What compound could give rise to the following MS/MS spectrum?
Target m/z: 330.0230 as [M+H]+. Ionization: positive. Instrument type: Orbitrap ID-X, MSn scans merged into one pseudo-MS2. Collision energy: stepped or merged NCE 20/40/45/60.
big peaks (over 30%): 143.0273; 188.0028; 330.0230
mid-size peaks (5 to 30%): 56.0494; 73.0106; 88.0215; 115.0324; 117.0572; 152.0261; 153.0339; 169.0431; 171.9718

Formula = C13H13Cl2N3OS
Smiles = O=C1CSC(N2CCN(c3ccc(Cl)c(Cl)c3)CC2)=N1
Name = 2-[4-(3,4-dichlorophenyl)-1-piperazinyl]-1,3-thiazol-4(5H)-one
